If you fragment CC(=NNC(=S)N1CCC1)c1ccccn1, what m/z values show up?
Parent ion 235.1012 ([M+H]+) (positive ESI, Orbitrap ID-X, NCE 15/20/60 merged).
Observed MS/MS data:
54.0337 | 5 = C3H4N+; 55.0415 | 7 = C3H5N+; 58.0650 | 18 = C3H8N+; 71.9900 | 16 = C2H2NS+; 79.0414 | 78 = C5H5N+; 82.0285 | 2; 95.0364 | 21; 96.0442 | 4; 100.0213 | 9 = C4H6NS+; 120.0680 | 20 = C7H8N2+; 136.0215 | 2; 151.0323 | 2; 178.0433 | 100 = C8H8N3S+; 190.0434 | 6 = C9H8N3S+; 218.0748 | 12 = C11H12N3S+; 235.1013 | 24 = C11H15N4S+
